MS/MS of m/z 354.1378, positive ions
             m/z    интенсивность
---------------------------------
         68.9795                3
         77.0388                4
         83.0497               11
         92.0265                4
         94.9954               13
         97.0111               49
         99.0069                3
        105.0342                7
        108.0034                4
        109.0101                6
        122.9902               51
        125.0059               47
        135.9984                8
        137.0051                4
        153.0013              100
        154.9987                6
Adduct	[M+H]+
Neutral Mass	353.1297
Candidate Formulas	C12H18F3N5O4 (-1.6 ppm), C17H23NO5S (+2.3 ppm), C12H24ClN5O3S (+4.8 ppm), C12H23F4NO4S (+6.0 ppm), C14H25ClFN3O2S (-9.9 ppm); 69 CHNOPSFCl formulas within 10 ppm
Formula	C17H23NO5S
Fragments	153.0013 C7H5O2S+; 125.0059 C6H5OS+; 122.9902 C6H3OS+; 97.0111 C5H5S+; 94.9954 C5H3S+
Groups	carboxylic acid, amide, benzene ring
Smiles	CC(C)S(=O)c1ccc(C(=O)N(CC(=O)O)C2CCOCC2)cc1
Instrument	Bruker timsTOF Pro 2
Collision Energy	60 eV
Ccs	187.9
